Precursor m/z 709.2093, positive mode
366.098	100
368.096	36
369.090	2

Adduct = [2M+Na]+
Neutral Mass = 343.1088
Formula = C18H18ClN3O2
Instrument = Bruker timsTOF Pro 2
Collision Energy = 20 eV
Ccs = 262.2
